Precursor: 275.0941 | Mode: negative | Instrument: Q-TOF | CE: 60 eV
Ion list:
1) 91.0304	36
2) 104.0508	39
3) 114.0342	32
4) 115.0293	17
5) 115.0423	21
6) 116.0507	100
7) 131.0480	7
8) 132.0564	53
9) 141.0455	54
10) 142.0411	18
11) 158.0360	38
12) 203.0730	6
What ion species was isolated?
[M-H]-
Formula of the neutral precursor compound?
C16H12N4O
2D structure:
[nH]1cc2ccc(NC(=O)c3cccc4cc[nH]c34)cc2n1
